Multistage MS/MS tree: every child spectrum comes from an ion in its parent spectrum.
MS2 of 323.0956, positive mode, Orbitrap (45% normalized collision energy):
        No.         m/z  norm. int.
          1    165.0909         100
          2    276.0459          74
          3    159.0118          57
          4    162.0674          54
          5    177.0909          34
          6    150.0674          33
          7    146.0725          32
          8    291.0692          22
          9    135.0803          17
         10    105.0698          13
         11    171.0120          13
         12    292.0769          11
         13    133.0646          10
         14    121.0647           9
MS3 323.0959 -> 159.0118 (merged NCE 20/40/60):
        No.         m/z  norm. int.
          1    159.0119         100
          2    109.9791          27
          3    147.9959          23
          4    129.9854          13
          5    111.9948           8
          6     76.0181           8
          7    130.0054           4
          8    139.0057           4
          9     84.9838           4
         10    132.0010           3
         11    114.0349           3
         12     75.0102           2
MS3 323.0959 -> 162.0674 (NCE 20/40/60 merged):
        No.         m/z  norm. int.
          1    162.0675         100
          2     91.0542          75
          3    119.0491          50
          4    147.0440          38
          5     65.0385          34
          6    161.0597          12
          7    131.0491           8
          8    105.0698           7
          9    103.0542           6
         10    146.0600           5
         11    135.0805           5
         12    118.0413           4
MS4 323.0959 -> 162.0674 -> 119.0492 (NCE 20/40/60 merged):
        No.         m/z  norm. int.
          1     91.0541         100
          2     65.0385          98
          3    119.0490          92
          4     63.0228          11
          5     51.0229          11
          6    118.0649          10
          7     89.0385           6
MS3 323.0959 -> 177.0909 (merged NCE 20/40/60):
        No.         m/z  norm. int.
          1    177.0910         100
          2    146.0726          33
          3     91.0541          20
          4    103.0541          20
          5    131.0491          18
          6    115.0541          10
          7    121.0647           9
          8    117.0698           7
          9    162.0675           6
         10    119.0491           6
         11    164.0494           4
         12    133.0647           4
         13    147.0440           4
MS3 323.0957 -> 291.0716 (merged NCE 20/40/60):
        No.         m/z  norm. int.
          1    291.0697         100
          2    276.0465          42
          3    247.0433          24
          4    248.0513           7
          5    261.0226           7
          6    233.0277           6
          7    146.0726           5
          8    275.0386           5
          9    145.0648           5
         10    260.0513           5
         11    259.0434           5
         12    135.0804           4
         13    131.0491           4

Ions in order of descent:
C16H17ClFN2O2+ -(C10H12O2)-> C6H5ClFN2+
C16H17ClFN2O2+ -(C5H4ClFN2)-> C11H13O2+
C16H17ClFN2O2+ -(CH4O)-> C15H13ClFN2O+
Q: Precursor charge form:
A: [M+H]+
Q: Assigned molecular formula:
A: C16H16ClFN2O2
Q: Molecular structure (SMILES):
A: COc1cc2c(cc1OC)CN(c1ncc(Cl)cc1F)CC2
Q: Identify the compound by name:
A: 2-(5-chloro-3-fluoropyridin-2-yl)-6,7-dimethoxy-1,2,3,4-tetrahydroisoquinoline
